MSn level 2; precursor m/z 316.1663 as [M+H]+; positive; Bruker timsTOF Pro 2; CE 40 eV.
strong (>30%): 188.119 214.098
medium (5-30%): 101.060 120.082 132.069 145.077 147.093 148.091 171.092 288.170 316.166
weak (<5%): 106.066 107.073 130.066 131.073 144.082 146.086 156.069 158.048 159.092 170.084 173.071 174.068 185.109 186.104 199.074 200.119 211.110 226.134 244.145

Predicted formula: C17H21N3O3
Suggested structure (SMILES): Cc1cc(NC(=O)C2OCCOC2C)n(-c2ccccc2C)n1
Record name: rac-(2R,3R)-3-methyl-N-[3-methyl-1-(2-methylphenyl)-1H-pyrazol-5-yl]-1,4-dioxane-2-carboxamide
